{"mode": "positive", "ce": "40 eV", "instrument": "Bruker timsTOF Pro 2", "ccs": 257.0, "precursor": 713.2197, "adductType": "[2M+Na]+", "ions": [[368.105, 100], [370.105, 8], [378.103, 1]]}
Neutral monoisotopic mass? 345.1147
Write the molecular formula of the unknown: C17H19N3O3S
